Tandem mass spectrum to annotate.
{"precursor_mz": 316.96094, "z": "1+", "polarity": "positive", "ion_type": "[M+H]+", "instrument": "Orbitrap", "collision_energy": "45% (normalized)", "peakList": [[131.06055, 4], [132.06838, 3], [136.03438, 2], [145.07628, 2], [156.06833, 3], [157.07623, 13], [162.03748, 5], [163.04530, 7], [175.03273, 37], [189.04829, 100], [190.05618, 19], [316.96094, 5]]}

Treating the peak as [M+H]+ leaves a neutral of 316.96094 - 1.0073 = 315.9537 Da.
The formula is C10H9IN2S (+1.7 ppm, RDBE 7).
Breaking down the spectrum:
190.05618 C10H10N2S+, loss of an iodine radical (I)
189.04829 C10H9N2S+, loss of hydrogen iodide (HI)
175.03273 C9H7N2S+, loss of CH3I
Candidate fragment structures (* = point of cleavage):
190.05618 *c1c(C)sc(C)c1-c1ccncn1
189.04829 *c1c(C)sc(C)c1-c1ccncn1
Solution: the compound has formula C10H9IN2S and SMILES Cc1sc(C)c(-c2ccncn2)c1I.
